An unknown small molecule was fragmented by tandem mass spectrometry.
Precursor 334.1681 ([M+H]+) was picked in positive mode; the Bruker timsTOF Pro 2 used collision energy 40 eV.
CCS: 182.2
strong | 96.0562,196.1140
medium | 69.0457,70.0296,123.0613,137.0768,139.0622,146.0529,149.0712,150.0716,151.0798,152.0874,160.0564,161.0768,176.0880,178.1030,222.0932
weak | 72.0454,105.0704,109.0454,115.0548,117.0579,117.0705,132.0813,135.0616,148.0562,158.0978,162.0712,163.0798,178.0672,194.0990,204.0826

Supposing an [M+H]+ ion, M works out to 334.1681 - 1.0073 = 333.1608 Da.
Even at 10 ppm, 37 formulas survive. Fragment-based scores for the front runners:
C13H21F2N5O3 -1.3 ppm, 88%
C16H20FN5O2 +2.2 ppm, 100%
C11H23N7O3S +7.5 ppm, 88%
C21H20FN3 -9.9 ppm, 86%
Since C16H20FN5O2 explains more fragment intensity than any rival, it was chosen (+2.2 ppm, RDBE 9).
Fragment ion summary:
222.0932 C12H13FNO2+, loss of C4H8N4
196.1140 C11H15FNO+, loss of C5H6N4O
178.1030 C11H13FN+, loss of C5H8N4O2
152.0874 C9H11FN+, loss of C7H10N4O2
151.0798 C9H10FN+, loss of C7H11N4O2
150.0716 C9H9FN+, loss of C7H12N4O2
146.0529 C10H7F+, loss of C6H14N5O2
137.0768 C9H10F+, loss of C7H11N5O2
96.0562 C4H6N3+, loss of C12H15FN2O2
Q: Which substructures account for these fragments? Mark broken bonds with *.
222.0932 *C(=O)N1CCOC(c2ccc(F)c(C)c2)C1
196.1140 *N1CCOC(c2ccc(F)c(C)c2)C1
137.0768 *CC(*)c1ccc(F)c(C)c1
96.0562 *Cc1ncn(C)n1
The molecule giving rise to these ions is Cc1cc(C2CN(C(=O)NCc3ncn(C)n3)CCO2)ccc1F (C16H20FN5O2).
